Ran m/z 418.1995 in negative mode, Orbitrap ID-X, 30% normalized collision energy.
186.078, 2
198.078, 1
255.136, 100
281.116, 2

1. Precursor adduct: [M-H]-
2. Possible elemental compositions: C22H25N7O2 (-0.5 ppm), C14H35ClN5O5P (+0.8 ppm), C24H28F3NO2 (-1.0 ppm); 57 CHNOPSFCl formulas within 5 ppm
3. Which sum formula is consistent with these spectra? C22H25N7O2
4. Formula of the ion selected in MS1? C22H24N7O2-
5. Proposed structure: N(C(=O)N1CCN(c2ccc(Nc3cccnc3)nn2)CC1)c1ccccc1OCC
